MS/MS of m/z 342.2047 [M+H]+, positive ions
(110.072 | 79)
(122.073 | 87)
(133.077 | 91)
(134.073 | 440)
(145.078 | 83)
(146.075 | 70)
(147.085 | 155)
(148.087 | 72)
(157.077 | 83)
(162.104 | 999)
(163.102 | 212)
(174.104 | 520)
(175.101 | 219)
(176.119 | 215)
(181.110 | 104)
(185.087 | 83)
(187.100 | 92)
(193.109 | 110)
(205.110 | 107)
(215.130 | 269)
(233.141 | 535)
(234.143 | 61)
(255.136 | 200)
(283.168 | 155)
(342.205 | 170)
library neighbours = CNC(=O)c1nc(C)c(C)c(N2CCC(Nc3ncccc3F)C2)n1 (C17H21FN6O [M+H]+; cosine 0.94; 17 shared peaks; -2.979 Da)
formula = C17H23N7O
precursor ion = C17H24N7O+
smiles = CNC(=O)c1nc(C)c(C)c(N2CCC(Nc3ncc(C)cn3)C2)n1
name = N,4,5-trimethyl-6-[(3R)-3-[(5-methylpyrimidin-2-yl)amino]pyrrolidin-1-yl]pyrimidine-2-carboxamide
instrument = Bruker timsTOF Pro 2
collision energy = 40 eV
ccs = 188.1
